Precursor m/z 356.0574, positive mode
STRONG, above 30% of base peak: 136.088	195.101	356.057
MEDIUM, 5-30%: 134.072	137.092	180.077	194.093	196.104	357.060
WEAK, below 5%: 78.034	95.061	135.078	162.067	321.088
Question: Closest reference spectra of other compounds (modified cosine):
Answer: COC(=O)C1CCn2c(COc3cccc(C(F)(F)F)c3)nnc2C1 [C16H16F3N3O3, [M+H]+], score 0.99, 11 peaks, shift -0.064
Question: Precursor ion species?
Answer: [M+H]+
Question: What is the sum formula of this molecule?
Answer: C15H15Cl2N3O3
Question: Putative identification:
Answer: methyl 3-[(2,4-dichlorophenoxy)methyl]-5H,6H,7H,8H-[1,2,4]triazolo[4,3-a]pyridine-7-carboxylate
Question: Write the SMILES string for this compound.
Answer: COC(=O)C1CCn2c(COc3ccc(Cl)cc3Cl)nnc2C1
Question: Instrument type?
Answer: Bruker timsTOF Pro 2
Question: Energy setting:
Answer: stepped 20/40/60 eV
Question: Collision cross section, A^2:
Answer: 179.2
